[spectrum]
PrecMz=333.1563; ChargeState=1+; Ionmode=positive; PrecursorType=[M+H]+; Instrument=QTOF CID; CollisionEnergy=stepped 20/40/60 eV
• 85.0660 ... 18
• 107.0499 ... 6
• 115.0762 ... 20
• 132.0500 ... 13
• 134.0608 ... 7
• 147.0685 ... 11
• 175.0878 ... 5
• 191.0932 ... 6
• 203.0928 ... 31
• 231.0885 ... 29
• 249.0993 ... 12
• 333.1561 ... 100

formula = C16H20N4O4
smiles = COc1cccc(-n2cc(NC(=O)COCC3CCCO3)nn2)c1
